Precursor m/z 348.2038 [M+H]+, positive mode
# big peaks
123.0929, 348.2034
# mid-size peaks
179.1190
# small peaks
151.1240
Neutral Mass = 347.1957
Candidate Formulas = C17H25N5O3 (+2.3 ppm), C12H26ClN9O (+4.7 ppm), C14H26F5N3O (-8.9 ppm); 23 CHNOPSFCl formulas within 10 ppm
Formula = C17H25N5O3
Fragments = 179.1190 C10H15N2O+, 123.0929 C7H11N2+
Smiles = Cc1noc(COC2CN(C(=O)C(C)Cc3c(C)nn(C)c3C)C2)n1
Instrument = Bruker timsTOF Pro 2
Collision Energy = 20/40/60 eV combined
Ccs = 174.6
